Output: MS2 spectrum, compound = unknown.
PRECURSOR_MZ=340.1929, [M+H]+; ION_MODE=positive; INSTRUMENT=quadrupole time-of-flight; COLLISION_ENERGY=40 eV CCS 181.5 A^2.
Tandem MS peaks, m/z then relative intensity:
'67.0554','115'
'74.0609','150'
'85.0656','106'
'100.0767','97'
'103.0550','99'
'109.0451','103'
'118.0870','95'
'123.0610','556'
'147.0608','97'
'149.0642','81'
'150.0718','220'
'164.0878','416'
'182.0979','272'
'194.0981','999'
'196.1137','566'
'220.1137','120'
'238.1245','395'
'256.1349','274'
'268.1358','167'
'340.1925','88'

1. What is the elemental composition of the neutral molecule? C18H26FNO4
2. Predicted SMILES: c1ccc(F)cc1C1CN(CC(O)COC2CCOCC2)CCO1
